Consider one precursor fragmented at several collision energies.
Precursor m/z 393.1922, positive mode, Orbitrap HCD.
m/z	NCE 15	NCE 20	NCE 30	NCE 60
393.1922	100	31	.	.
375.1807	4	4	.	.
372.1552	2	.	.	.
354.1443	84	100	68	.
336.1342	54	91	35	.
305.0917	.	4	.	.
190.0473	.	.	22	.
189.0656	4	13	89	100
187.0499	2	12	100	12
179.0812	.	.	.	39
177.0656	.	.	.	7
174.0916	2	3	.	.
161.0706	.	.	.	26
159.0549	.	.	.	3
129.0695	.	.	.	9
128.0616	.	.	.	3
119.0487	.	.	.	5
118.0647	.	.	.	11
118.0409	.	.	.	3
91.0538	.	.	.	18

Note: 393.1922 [C22H25N4O3+] is the top peak at low CE, replaced by 189.0656 [C10H9N2O2+] once the energy is high.
What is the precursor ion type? [M+H]+. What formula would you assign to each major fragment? 336.1342 C19H18N3O3+, 189.0656 C10H9N2O2+, 187.0499 C10H7N2O2+, 161.0706 C9H9N2O+, 118.0647 C8H8N+, 91.0538 C7H7+. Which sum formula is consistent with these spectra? C22H24N4O3. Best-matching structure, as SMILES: CN(Cc1ccc(C(=O)NC2CC2)cc1)C(=O)c1cccc(N2CCNC2=O)c1.
